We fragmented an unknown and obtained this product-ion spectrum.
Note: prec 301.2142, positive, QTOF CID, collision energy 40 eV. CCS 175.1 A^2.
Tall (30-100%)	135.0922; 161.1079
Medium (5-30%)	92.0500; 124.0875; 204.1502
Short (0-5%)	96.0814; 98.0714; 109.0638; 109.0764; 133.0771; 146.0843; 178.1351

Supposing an [M+H]+ ion, M works out to 301.2142 - 1.0073 = 300.2069 Da.
At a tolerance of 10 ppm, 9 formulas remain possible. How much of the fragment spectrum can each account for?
C13H25FN6O -1.5 ppm, 64%
C16H24N6 +2.3 ppm, 98%
C13H28N6S -9.0 ppm, 63%
Chosen: C16H24N6. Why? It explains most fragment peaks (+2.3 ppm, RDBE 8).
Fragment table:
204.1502 C12H18N3+, loss of C4H7N3
161.1079 C10H13N2+, loss of C6H12N4
135.0922 C8H11N2+, loss of C8H14N4
124.0875 C6H10N3+, loss of C10H15N3
109.0764 C6H9N2+, loss of C10H16N4
92.0500 C6H6N+, loss of C10H19N5
Spectrum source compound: CCc1n[nH]c(C(C)N2CCN(c3cc(C)ccn3)CC2)n1, C16H24N6.
